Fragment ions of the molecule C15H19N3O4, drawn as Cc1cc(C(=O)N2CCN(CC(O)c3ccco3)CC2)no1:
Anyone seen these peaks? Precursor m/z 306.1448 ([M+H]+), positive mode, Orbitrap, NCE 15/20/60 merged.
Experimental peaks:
peakList <- data.frame(moz = c(68.0493, 79.0540, 80.0493, 106.0650, 109.0395, 128.0341, 153.0658, 162.0550, 179.0817, 208.1081, 288.1344, 306.1447),
  intensity = c(2, 2, 4, 3, 2, 13, 3, 4, 5, 2, 100, 15),
  annotation = c("C4H6N+", "C6H7+", "C5H6N+", "C7H8N+", "C5H5N2O+", NA, "C7H9N2O2+", "C9H8NO2+", "C9H11N2O2+", "C10H14N3O2+", "C15H18N3O3+", "C15H20N3O4+"))
